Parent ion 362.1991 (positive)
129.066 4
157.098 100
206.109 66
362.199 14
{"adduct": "[M+H]+", "neutral_mass": "361.1914", "formula": "C18H24FN5O2", "fragments": "206.109 C11H13FN3+; 157.098 C7H13N2O2+; 129.066 C5H9N2O2+", "rdbe": "9", "smiles": "C1NCCCOC1CNC(=O)N1CCN(c2cccc(F)c2C#N)CC1", "instrument": "Bruker timsTOF Pro 2", "collision_energy": "20 eV", "ccs": "179.3"}
